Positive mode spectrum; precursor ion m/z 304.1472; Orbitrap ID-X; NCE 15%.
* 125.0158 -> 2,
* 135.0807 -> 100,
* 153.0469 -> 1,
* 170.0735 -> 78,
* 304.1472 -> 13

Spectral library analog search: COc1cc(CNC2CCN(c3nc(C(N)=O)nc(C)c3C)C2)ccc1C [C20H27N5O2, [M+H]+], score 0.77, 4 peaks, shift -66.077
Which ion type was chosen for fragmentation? [M+H]+
Assigned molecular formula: C18H22ClNO
What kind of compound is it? Phenylpropylamines
Functional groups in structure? methoxy; secondary amine; benzene ring; aryl chloride
What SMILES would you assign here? COc1cccc(C(C)NCCCc2ccccc2Cl)c1
What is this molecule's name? Tecalcet
